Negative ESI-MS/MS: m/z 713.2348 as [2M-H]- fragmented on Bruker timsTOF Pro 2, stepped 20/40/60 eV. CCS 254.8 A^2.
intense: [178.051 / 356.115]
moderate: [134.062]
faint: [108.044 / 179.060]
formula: C19H19NO6
fragments: 356.115 C19H18NO6-; 178.051 C9H8NO3-; 134.062 C8H8NO-
smiles: COc1ccc(CC(=O)N2CC(C(=O)O)Oc3ccccc32)cc1OC
